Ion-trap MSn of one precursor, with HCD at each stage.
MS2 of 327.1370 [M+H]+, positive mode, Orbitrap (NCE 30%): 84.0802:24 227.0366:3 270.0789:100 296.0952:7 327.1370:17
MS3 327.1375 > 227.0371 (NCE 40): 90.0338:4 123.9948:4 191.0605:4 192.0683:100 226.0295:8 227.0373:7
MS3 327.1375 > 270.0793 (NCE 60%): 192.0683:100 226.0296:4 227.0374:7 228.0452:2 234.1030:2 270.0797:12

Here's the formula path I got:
C18H20ClN4+ -(C5H12N2)-> C13H8ClN2+
C18H20ClN4+ -(C3H7N)-> C15H13ClN3+
FORMULA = C18H19ClN4
SMILES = CN1CCN(C2=Nc3cc(Cl)ccc3Nc3ccccc32)CC1
NAME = clozapine
